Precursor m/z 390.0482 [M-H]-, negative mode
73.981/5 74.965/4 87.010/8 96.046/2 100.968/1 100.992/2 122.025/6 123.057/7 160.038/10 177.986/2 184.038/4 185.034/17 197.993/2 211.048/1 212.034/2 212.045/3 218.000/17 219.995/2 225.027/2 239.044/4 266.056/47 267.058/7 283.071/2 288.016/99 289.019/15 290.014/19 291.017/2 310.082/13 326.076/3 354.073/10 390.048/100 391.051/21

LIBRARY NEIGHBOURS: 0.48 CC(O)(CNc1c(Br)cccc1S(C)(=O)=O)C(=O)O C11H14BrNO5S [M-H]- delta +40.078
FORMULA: C15H13ClF3N3O4
SMILES: c1(-n2ncc(NCC(C)(O)C(=O)O)c(Cl)c2=O)cccc(C(F)(F)F)c1
INSTRUMENT: Bruker timsTOF Pro 2
COLLISION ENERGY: 20/40/60 eV combined
CCS: 188.0
